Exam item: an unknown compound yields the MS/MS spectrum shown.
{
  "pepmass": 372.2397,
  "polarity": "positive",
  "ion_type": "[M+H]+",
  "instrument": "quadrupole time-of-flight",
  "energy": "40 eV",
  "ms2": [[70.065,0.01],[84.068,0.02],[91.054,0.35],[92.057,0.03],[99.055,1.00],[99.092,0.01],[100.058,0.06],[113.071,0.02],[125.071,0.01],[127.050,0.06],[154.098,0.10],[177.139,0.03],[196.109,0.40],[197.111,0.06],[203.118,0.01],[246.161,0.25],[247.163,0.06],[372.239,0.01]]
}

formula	C20H29N5O2
smiles	O=C(NCCN1CCN(Cc2ccccc2)CC1)N1CC(=O)N(C2CC2)C1
name	N-[2-(4-benzylpiperazin-1-yl)ethyl]-3-cyclopropyl-4-oxoimidazolidine-1-carboxamide
